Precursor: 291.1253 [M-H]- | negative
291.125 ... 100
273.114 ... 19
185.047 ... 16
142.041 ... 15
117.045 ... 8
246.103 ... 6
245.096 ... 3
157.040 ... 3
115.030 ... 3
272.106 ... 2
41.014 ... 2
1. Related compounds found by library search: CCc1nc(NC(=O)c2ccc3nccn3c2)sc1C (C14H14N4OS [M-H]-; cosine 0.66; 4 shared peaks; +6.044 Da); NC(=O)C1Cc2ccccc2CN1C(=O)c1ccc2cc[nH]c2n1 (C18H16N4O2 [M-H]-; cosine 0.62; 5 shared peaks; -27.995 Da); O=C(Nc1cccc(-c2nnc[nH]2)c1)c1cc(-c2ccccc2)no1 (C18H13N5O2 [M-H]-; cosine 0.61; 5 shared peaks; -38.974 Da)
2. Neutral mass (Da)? 292.1324
3. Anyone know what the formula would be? C17H16N4O
4. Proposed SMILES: Cc1cc(C)cc(C(=O)Nc2ccccc2-c2ncn[nH]2)c1
5. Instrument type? Orbitrap ID-X
6. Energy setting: NCE 20/45/60 merged
